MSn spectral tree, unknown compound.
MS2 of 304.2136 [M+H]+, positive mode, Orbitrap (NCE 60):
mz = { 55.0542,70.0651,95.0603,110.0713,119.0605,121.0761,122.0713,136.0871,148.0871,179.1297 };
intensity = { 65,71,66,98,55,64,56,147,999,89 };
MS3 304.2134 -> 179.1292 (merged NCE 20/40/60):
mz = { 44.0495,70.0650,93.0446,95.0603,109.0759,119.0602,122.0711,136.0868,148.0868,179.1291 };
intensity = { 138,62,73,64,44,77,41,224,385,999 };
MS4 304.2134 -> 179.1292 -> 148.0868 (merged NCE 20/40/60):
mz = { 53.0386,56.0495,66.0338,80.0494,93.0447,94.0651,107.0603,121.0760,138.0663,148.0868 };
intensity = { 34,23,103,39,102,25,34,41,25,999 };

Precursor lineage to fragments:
C16H26N5O+ -(C7H11NO)-> C9H15N4+ -(CH5N)-> C8H10N3+
formula	C16H25N5O
smiles	Cc1ccc(N2CC(N(C)C(=O)NC3CCCCC3)C2)nn1
